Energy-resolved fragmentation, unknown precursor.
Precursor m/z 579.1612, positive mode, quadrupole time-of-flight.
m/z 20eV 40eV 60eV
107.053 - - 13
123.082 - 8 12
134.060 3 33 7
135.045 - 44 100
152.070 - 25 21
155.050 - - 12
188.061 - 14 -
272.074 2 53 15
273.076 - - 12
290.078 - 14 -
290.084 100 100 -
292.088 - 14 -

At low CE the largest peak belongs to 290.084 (C15H16NO3S+); by high CE, 135.045 (C8H7O2+) is largest.
Precursor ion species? [2M+H]+. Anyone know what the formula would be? C15H15NO3S. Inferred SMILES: O=C(CCc1cccs1)NCc1ccc(C(=O)O)cc1.
